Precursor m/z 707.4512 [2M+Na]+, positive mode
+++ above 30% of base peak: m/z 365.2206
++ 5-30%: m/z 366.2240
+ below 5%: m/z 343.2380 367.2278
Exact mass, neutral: 342.2307
Neutral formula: C21H30N2O2
Annotate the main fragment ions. 365.2206 C21H30N2NaO2+
Which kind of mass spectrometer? Bruker timsTOF Pro 2
CE: 20 eV
Collision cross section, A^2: 262.7
